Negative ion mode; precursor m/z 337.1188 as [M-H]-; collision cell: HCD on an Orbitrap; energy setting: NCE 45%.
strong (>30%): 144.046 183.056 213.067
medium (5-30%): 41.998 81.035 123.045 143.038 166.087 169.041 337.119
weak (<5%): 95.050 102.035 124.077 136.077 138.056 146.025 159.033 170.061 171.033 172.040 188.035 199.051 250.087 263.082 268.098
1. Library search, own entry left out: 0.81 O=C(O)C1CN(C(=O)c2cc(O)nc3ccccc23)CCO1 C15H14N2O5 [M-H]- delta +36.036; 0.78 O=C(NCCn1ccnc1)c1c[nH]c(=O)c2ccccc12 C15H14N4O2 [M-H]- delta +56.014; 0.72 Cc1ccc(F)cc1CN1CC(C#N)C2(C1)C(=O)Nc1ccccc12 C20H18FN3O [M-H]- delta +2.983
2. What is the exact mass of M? 338.1267
3. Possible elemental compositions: C19H18N2O4 (-1.7 ppm), C12H23F4O4P (-2.8 ppm), C12H20F6N2S (+2.8 ppm), C12H23FN4O2S2 (+4.2 ppm), C13H23ClN2O6 (+4.8 ppm); 34 CHNOPSFCl formulas within 5 ppm
4. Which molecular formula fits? C19H18N2O4
5. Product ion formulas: 213.067 C12H9N2O2-; 183.056 C11H7N2O-; 144.046 C9H6NO-
6. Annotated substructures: amide; benzene ring; pyridine; morpholine; furan
7. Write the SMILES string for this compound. Cc1ccc(C2COCCN2C(=O)c2c[nH]c(=O)c3ccccc23)o1
